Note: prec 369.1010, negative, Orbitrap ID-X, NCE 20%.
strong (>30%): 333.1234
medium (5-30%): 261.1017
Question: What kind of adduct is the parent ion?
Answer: [M+Cl]-
Question: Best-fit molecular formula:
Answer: C20H18N2O3
Question: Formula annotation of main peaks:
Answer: 333.1234 C20H17N2O3-
Question: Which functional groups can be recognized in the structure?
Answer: carboxylic acid; lactam; benzene ring; indole
Question: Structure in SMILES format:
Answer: Cc1[nH]c2ccccc2c1C1c2ccccc2C(=O)N1CCC(=O)O
Question: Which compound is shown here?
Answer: 3-[1-(2-methyl-1H-indol-3-yl)-3-oxo-1,3-dihydro-2H-isoindol-2-yl]propanoic acid
